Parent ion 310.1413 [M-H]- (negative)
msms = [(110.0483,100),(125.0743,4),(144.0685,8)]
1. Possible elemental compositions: C14H21N3O5 (+1.5 ppm), C15H17N7O (-2.8 ppm), C15H22FN3OS (+5.8 ppm), C14H24ClF2NO2 (+7.1 ppm), C12H20F3N3O3 (+9.3 ppm); 27 CHNOPSFCl formulas within 10 ppm
2. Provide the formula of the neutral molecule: C14H21N3O5
3. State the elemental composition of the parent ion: C14H20N3O5-
4. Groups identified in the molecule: carboxylic acid; amide; morpholine; pyrazole
5. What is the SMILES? Cc1nn(C)c(C)c1OCC(=O)N1CCOCC1CC(=O)O
6. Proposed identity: 2-(4-{2-[(1,3,5-trimethyl-1H-pyrazol-4-yl)oxy]acetyl}morpholin-3-yl)acetic acid
7. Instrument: Bruker timsTOF Pro 2
8. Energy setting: 60 eV
9. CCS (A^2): 170.5
